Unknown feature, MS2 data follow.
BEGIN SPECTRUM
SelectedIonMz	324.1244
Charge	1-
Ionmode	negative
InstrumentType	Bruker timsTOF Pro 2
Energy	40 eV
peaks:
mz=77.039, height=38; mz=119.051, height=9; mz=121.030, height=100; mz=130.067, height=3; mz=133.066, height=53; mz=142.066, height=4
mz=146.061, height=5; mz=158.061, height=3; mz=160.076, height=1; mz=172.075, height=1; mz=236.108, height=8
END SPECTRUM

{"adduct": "[M-H]-", "formula": "C19H19NO4", "smiles": "C1COC(C)(c2ccccc2)CN1C(=O)c1cccc(C(=O)O)c1"}
